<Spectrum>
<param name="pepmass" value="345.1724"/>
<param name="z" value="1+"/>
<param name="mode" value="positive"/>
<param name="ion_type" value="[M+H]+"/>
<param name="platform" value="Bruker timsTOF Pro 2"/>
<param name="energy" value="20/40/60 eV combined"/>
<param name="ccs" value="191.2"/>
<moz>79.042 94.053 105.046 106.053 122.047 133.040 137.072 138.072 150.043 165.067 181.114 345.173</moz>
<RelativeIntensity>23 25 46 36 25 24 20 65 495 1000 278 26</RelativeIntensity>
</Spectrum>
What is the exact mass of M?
344.1649
What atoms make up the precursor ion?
C18H22FN4O2+
Exercise: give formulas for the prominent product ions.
181.114 C10H14FN2+; 165.067 C8H9N2O2+; 150.043 C7H6N2O2+; 138.072 C8H9FN+; 106.053 C6H6N2+
m/z 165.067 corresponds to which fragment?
C8H9N2O2+
Product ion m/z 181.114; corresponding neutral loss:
C8H8N2O2
What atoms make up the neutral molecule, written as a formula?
C18H21FN4O2
Rings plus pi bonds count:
10
What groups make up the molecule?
methoxy, aniline nitrogen, urea, benzene ring, pyridine, piperazine, aryl fluoride
Give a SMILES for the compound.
COc1ncc(C)cc1NC(=O)N1CCN(c2ccccc2F)CC1
